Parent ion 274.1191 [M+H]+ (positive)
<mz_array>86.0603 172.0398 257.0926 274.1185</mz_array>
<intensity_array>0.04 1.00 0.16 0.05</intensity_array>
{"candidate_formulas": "C14H15N3O3 (+1.8 ppm), C11H22ClF2NS (-4.1 ppm), C8H16N7O2P (+5.5 ppm); 25 CHNOPSFCl formulas within 10 ppm", "formula": "C14H15N3O3", "smiles": "NC(=O)CCCNC(=O)c1cc2ccccc2[nH]c1=O", "instrument": "Bruker timsTOF Pro 2", "collision_energy": "20 eV", "ccs": "160.1"}
